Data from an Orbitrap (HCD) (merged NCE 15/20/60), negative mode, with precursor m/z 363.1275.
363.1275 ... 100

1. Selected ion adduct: [M+Cl]-
2. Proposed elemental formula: C19H21FN2O2
